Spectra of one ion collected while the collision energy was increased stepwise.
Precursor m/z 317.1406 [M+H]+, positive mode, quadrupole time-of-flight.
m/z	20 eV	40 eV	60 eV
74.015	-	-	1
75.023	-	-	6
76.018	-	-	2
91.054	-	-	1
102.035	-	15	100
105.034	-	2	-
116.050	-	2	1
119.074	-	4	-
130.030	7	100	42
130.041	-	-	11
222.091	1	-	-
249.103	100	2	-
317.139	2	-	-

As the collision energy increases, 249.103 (C16H13N2O+) gives way to 102.035 (C7H4N+) as the dominant ion.
{"fragments": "249.103 C16H13N2O+, 130.030 C8H4NO+, 102.035 C7H4N+", "formula": "C19H16N4O", "smiles": "N#Cc1ccc(C(=O)NCc2ccc(Cn3cccn3)cc2)cc1", "name": "4-cyano-N-({4-[(1H-pyrazol-1-yl)methyl]phenyl}methyl)benzamide"}
